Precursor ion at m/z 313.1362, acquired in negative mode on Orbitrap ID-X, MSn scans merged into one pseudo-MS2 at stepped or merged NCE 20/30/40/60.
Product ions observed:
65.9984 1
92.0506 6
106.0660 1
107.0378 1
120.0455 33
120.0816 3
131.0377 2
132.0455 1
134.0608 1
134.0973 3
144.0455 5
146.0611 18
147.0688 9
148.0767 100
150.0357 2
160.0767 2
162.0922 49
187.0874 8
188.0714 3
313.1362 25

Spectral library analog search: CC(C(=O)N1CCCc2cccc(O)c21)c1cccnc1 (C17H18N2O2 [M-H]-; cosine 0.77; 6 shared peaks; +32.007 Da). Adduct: [M-H]-. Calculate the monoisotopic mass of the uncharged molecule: 314.1431. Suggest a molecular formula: C18H19FN2O2. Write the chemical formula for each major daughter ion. 162.0922 C10H12NO-, 148.0767 C9H10NO-, 147.0688 C9H9NO-, 146.0611 C9H8NO-, 120.0455 C7H6NO-. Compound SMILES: O=C(COc1ccnc2c1CCCC2)NCc1ccccc1F.
